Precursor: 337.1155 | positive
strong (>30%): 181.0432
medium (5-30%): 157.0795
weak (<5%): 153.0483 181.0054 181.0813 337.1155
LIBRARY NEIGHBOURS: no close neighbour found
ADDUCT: [M+H]+
NEUTRAL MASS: 336.1079
FORMULA: C15H20N4OS2
FRAGMENTS: 181.0432 C8H9N2OS+, 157.0795 C7H13N2S+
SMILES: Cc1cc(C)nc(SCC(=O)Nc2nc(C(C)(C)C)cs2)n1
INSTRUMENT: Orbitrap ID-X
COLLISION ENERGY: NCE 15%
